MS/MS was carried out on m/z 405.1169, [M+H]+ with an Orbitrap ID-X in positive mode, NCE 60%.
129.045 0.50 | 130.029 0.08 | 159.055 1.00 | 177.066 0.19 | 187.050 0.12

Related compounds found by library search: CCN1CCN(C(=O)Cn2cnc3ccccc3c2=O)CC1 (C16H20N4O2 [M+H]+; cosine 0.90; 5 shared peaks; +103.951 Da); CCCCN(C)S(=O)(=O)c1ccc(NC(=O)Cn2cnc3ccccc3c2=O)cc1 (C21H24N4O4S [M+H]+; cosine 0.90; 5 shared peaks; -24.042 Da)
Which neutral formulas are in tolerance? C19H15F3N4O3 (0.0 ppm), C9H21F5N6O2S2 (+2.1 ppm), C22H14F2N4O2 (+2.8 ppm), C12H21ClN10S2 (+3.9 ppm); 98 CHNOPSFCl formulas within 5 ppm
Predicted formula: C19H15F3N4O3
Canonical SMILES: O=C(Cn1cnc2ccccc2c1=O)N1CC(Oc2ccnc(C(F)(F)F)c2)C1
